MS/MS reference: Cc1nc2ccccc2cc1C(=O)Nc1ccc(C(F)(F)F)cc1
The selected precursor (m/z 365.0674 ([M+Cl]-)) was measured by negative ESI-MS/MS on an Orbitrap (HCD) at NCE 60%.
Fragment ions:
142.0662 999 C10H8N-
186.0173 353 C8H3F3NO-
41.9983 129 CNO-
329.0916 113 C18H12F3N2O-
160.0380 104 C7H5F3N-
166.0110 39 C8H2F2NO-
